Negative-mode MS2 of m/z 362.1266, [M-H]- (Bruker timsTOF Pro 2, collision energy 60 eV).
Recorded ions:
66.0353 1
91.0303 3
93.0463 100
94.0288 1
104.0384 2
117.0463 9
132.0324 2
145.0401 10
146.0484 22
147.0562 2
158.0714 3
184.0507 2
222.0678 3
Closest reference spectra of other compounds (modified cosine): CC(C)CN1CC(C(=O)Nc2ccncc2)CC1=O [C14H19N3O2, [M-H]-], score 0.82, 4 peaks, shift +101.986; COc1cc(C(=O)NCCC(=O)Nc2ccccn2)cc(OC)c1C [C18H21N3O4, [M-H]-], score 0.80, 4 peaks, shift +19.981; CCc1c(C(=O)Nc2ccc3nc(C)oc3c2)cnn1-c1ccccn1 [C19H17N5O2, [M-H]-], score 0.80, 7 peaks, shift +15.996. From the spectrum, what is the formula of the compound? C19H17N5O3. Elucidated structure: COCc1nc2cc(NC(=O)c3cnn(-c4ccccn4)c3C)ccc2o1.
